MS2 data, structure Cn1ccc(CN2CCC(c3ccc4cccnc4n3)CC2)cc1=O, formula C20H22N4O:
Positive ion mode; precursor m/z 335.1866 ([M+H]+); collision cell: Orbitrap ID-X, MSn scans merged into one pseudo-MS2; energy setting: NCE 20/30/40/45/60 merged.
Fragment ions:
large [>30%]	335.186 [C20H23N4O+], 226.134 [C14H16N3+], 197.107 [C13H13N2+], 131.060 [C8H7N2+]
medium [5-30%]	182.084 [C12H10N2+], 181.076 [C12H9N2+], 169.076 [C11H9N2+], 168.068 [C11H8N2+], 158.071, 132.068 [C8H8N2+], 129.045 [C8H5N2+], 104.049 [C7H6N+]
